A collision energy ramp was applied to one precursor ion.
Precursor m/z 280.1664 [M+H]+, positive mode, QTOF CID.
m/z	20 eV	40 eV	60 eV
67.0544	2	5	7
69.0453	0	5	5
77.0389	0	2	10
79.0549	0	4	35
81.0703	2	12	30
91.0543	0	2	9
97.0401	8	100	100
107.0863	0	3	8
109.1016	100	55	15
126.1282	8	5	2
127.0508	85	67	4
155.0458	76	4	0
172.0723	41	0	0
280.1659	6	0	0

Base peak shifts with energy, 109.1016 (C8H13+) first, then 97.0401 (C4H5N2O+) at the top of the ramp.
fragments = 172.0723 C6H10N3O3+, 155.0458 C6H7N2O3+, 127.0508 C5H7N2O2+, 109.1016 C8H13+, 97.0401 C4H5N2O+, 81.0703 C6H9+, 79.0549 C6H7+, 77.0389 C6H5+
formula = C14H21N3O3
smiles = C1C(NC(=O)COCc2nc(C)no2)C12CCCCC2
name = 2-[(3-methyl-1,2,4-oxadiazol-5-yl)methoxy]-N-{spiro[2.5]octan-1-yl}acetamide
